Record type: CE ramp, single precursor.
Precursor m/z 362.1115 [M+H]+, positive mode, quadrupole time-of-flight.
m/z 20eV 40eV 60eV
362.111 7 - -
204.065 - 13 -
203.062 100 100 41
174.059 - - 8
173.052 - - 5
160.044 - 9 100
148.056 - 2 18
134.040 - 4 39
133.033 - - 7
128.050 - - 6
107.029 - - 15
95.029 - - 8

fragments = 134.040 C8H5FN+; 107.029 C7H4F+
formula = C18H14F3N3O2
smiles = Fc1ccc(-n2nc(C(=O)Nc3ccc(OC(F)F)cc3)cc2C)cc1
name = N-[4-(difluoromethoxy)phenyl]-1-(4-fluorophenyl)-5-methyl-1H-pyrazole-3-carboxamide
